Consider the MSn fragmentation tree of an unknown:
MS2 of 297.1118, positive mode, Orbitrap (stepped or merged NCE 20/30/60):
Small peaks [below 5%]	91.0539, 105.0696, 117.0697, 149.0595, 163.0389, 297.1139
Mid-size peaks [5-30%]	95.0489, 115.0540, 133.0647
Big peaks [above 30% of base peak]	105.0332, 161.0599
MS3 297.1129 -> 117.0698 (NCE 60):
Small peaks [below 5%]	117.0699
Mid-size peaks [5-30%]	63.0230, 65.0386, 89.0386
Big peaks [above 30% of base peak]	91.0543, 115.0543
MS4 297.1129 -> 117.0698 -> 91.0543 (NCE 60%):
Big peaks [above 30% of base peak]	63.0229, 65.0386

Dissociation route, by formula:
C18H17O4+ -(C9H8O4)-> C9H9+ -(C2H2)-> C7H7+
Adduct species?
[M+H]+
Which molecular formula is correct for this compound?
C18H16O4
What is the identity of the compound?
Dalosirvat
Write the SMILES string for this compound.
O=C(CCC(=O)c1ccc2c(c1)OCCO2)c1ccccc1
